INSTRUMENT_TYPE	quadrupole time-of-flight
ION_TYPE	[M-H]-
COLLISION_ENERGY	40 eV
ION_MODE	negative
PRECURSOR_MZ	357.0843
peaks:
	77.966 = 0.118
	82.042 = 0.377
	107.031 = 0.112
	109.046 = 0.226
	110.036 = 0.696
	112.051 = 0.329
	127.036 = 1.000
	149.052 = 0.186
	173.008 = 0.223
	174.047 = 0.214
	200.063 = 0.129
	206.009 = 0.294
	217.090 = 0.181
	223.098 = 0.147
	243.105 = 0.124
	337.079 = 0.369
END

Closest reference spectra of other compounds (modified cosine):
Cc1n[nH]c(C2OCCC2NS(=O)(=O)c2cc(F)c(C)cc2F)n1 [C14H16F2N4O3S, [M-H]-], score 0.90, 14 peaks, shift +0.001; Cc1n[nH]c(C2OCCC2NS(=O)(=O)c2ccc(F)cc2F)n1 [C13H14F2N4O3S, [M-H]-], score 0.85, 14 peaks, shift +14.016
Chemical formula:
C14H16F2N4O3S
Identify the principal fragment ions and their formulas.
337.079 C14H14FN4O3S-, 206.009 C7H6F2NO2S-, 173.008 C7H6FO2S-, 127.036 C7H5F2-, 112.051 C4H6N3O-, 110.036 C4H4N3O-, 109.046 C7H6F-, 82.042 C3H4N3-
What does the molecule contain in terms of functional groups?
sulfonamide; benzene ring; aryl fluoride
Translate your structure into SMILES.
c1(C)n[nH]c(C2OCCC2NS(=O)(=O)c2ccc(C)c(F)c2F)n1
